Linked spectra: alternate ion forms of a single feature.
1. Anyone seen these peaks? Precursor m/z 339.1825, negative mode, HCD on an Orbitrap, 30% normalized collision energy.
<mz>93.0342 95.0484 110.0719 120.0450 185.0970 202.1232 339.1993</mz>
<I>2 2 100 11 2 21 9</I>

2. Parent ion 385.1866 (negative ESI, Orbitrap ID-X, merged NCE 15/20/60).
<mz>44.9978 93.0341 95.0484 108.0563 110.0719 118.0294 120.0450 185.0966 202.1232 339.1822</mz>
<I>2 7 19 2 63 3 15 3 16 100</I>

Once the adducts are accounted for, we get 340.1898 from 339.1825 as [M-H]-; 340.1884 from 385.1866 as [M+HCOO]-.
- Write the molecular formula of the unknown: C19H24N4O2
- Key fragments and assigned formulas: from the [M+HCOO]- precursor, 339.1822 C19H23N4O2-, 202.1232 C13H16NO-, 120.0450 C7H6NO-, 110.0719 C5H8N3-, 95.0484 C4H5N3-
- Predicted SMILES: c12ccccc1OC1(CCCC1)CC2NC(=O)Nc1cc(C)nn1C
